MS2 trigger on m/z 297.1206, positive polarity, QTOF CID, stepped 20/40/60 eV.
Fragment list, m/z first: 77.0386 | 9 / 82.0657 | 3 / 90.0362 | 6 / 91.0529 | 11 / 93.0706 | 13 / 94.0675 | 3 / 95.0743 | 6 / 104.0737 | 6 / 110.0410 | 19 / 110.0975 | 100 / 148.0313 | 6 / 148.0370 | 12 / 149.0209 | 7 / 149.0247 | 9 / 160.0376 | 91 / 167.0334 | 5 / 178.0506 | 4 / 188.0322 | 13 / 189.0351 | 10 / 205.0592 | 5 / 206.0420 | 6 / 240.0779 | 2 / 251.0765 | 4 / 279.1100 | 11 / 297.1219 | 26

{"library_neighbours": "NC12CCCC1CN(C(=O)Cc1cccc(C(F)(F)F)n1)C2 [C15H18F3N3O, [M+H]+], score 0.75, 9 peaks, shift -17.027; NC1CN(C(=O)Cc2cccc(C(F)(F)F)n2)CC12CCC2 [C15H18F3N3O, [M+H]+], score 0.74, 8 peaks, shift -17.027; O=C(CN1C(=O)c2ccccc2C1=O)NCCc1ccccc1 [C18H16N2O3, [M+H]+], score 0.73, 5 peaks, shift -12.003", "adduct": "[M+H-NH3]+", "formula": "C15H18F3N3O", "smiles": "C1CCC12C(N)CC2NC(=O)Cc1cccc(C(F)(F)F)n1"}
